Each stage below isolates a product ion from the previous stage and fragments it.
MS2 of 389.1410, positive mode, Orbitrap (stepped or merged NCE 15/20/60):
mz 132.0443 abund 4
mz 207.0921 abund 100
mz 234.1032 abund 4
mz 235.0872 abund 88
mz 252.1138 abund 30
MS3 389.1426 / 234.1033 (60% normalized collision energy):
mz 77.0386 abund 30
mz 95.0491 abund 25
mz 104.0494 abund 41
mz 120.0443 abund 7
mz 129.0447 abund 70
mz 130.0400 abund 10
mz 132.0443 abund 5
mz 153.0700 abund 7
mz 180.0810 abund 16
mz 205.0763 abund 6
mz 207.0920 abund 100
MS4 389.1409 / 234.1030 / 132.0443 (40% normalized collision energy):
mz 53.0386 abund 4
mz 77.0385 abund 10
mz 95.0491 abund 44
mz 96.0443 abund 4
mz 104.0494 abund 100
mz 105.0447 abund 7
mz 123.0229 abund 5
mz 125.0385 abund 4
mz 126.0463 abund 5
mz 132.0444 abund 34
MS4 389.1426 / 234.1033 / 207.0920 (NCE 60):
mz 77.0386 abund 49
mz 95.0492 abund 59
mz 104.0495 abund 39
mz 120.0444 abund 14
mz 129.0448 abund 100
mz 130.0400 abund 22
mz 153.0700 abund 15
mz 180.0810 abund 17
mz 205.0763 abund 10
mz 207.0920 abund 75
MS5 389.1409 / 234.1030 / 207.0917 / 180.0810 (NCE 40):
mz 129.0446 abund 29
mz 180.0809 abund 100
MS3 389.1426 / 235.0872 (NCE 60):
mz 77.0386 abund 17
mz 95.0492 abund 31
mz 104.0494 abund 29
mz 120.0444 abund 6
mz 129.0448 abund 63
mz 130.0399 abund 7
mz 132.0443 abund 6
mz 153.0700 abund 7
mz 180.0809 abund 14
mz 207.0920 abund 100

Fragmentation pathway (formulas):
C22H18FN4O2+, minus C7H6FNO2 gives C15H12N3+, minus CHN gives C14H11N2+, minus CHN gives C13H10N+
Ionized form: [M+H]+. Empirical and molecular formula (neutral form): C22H17FN4O2. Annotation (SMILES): O=C(Nc1ccccc1F)NC1N=C(c2ccccc2)c2ccccc2NC1=O.
